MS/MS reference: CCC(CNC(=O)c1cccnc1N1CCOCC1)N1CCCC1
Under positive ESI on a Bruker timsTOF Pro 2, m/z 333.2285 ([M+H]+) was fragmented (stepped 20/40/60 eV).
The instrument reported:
S (30-100%): 145.0766 [C9H9N2+] 161.0715 [C9H9N2O+] 191.0819 [C10H11N2O2+] 262.1552 [C14H20N3O2+] 333.2290 [C18H29N4O2+]
M (5-30%): 92.0498 [C6H6N+] 117.0545 118.0588 126.1283 [C8H16N+] 133.0765 [C8H9N2+] 147.0558 [C8H7N2O+] 163.0857 [C9H11N2O+] 173.0714 [C10H9N2O+]
W (0-5%): 78.0337 [C5H4N+] 84.0808 [C5H10N+] 119.0614 [C7H7N2+]
